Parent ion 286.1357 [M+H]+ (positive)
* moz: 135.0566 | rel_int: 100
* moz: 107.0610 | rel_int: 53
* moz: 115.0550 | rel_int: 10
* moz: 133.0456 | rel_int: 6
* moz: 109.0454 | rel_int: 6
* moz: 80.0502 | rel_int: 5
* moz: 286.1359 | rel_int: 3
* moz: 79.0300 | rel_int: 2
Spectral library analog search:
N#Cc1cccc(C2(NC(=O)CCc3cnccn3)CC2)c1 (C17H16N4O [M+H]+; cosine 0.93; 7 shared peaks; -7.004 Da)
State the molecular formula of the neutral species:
C16H16FN3O
What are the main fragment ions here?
135.0566 C7H7N2O+; 133.0456 C9H6F+; 109.0454 C7H6F+
Telltale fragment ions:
109.0454 = fluorobenzyl
Elucidated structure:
O=C(CCc1ccncn1)N1CCC1c1ccccc1F
Instrument:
Bruker timsTOF Pro 2
CE:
stepped 20/40/60 eV
CCS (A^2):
163.6
